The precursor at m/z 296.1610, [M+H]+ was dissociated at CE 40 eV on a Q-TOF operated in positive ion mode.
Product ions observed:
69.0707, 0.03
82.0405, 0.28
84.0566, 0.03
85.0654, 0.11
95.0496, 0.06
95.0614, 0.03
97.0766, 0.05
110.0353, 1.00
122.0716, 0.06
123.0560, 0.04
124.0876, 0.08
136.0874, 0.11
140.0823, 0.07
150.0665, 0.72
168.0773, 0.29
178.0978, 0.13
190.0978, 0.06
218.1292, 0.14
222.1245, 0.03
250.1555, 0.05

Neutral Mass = 295.1532
Precursor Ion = C14H22N3O4+
Formula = C14H21N3O4
Rdbe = 6
Smiles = COC1(CC(=O)Nc2cnn(C(C)(C)C(=O)O)c2)CCC1
